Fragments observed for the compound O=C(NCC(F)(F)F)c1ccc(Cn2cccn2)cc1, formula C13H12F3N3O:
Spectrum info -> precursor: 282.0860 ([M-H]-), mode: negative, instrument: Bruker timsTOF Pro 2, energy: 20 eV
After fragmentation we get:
| m/z | rel. int. |
|---|---|
| 103.9957 | 10 |
| 124.0013 | 5 |
| 162.0356 | 2 |
| 215.0623 | 2 |
| 222.0665 | 3 |
| 242.0736 | 61 |
| 262.0801 | 26 |
| 282.0861 | 100 |
